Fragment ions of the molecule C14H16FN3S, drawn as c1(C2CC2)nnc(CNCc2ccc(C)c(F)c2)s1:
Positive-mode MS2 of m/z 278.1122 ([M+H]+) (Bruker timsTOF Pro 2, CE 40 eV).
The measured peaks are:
strong (>30%): 123.061
medium (5-30%): 127.033 103.055
weak (<5%): 77.039 100.022
Ion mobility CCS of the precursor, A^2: 163.2
